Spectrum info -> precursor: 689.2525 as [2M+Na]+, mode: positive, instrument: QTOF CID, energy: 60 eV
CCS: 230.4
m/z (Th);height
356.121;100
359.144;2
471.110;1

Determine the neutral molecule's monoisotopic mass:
333.1311
Neutral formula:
C17H20FN3OS
Deduce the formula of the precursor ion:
C34H40F2N6NaO2S2+
Rings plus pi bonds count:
9
